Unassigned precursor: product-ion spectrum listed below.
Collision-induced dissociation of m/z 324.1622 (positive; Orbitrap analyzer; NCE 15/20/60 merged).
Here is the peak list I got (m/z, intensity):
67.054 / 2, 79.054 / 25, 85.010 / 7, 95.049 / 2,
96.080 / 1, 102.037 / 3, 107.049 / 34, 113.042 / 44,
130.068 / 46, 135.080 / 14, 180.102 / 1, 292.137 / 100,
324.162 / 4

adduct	[M+H]+
neutral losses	CH4O (methanol) to 292.137
formula	C17H25NO3S
smiles	CCOc1ccc(CC(=O)NCC2(OC)CCSCC2)cc1
